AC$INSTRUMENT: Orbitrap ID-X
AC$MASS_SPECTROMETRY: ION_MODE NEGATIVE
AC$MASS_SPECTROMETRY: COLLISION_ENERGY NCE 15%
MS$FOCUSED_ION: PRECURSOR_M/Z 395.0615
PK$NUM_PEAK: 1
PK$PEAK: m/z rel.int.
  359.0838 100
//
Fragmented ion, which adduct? [M+Cl]-
Calc. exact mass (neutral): 360.0911
What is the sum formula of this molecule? C15H21ClN2O4S
Peak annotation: 359.0838 C15H20ClN2O4S-
Losses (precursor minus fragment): ClH (hydrogen chloride) to 359.0838
Which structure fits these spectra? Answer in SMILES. CC(NS(=O)(=O)c1ccc(Cl)cc1)C(=O)NCC1(O)CCCC1
